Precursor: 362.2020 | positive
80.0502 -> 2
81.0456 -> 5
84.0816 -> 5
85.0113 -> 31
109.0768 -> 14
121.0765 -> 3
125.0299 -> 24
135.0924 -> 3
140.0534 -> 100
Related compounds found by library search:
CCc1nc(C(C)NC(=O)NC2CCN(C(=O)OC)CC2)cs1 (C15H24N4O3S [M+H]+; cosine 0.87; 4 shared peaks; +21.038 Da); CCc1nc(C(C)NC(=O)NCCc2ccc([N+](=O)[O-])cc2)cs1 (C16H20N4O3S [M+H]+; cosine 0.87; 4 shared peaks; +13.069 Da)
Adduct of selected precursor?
[M+H]+
Which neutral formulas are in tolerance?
C15H25F6N3 (-1.5 ppm), C18H27N5OS (+3.0 ppm), C16H29FN3O3P (+4.6 ppm); 36 CHNOPSFCl formulas within 10 ppm
Give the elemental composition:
C18H27N5OS
Which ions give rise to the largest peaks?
140.0534 C7H10NS+; 125.0299 C6H7NS+; 109.0768 C6H9N2+
Functional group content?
urea, piperidine, pyrazole, thiazole
Annotated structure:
CCc1nc(C(C)NC(=O)N2CCC(c3cnn(CC)c3)CC2)cs1
Instrument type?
Bruker timsTOF Pro 2
Collision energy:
60 eV
CCS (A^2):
194.5
